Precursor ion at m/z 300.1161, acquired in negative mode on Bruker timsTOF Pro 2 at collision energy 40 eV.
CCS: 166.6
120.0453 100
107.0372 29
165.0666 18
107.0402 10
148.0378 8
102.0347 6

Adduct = [M-H]-
Neutral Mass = 301.1238
Formula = C13H17F2N3O3
Precursor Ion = C13H16F2N3O3-
Smiles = CC(C)NC(=O)NC(=O)CNc1ccccc1OC(F)F
